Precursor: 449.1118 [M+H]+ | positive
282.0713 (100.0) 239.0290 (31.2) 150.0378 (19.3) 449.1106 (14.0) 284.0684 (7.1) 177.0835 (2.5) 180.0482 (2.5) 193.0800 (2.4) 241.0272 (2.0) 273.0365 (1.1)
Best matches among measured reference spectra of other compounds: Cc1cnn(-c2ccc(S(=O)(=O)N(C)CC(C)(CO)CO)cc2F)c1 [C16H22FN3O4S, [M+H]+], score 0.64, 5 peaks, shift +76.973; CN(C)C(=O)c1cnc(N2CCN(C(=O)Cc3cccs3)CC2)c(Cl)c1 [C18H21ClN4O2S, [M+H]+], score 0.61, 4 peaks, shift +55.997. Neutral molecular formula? C20H21FN4O3S2. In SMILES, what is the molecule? c1ccc(SC)c(NC(=O)CN(C)S(=O)(=O)c2cnn(-c3ccc(F)cc3)c2C)c1. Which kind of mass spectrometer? Bruker timsTOF Pro 2. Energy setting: 20 eV. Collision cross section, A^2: 198.5.
